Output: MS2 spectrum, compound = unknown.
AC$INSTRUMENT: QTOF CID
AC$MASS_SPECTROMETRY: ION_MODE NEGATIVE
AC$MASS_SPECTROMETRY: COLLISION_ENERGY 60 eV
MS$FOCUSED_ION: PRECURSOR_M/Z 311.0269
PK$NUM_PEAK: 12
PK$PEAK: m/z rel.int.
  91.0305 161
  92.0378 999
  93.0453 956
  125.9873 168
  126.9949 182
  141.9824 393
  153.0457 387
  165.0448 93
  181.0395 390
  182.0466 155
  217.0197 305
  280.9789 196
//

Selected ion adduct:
[M-H]-
Provide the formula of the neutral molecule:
C13H13ClN2O3S
What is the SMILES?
CCOc1ccc(Cl)cc1S(=O)(=O)Nc1ccncc1
